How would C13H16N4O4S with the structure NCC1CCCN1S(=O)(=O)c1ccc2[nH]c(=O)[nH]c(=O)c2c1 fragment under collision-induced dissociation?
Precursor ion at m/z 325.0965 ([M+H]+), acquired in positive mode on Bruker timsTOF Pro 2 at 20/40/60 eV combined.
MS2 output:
<moz>84.081 106.029 161.035 177.030 224.997 254.024 308.071 325.098</moz>
<int>28 38 87 24 54 29 100 48</int>
<label>"C5H10N+" "" "C8H5N2O2+" "" "C8H5N2O4S+" "C9H8N3O4S+" "C13H14N3O4S+" "C13H17N4O4S+"</label>
